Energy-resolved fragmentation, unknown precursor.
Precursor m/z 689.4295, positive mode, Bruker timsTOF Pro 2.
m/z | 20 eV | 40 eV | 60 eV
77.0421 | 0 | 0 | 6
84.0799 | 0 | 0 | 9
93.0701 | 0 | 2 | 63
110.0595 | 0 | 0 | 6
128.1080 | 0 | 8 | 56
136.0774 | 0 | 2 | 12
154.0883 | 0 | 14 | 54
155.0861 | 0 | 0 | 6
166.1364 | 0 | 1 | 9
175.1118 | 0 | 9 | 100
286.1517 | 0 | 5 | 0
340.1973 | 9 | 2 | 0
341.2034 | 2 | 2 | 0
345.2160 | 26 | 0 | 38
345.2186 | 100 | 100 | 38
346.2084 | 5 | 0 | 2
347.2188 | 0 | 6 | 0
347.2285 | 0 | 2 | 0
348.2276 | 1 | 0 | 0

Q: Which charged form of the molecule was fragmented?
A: [2M+H]+
Q: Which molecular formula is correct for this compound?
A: C20H28N2O3
Q: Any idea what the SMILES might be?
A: COc1ccc2c(c1)CCCC2CNC(=O)N1C2CCC1CC(O)C2
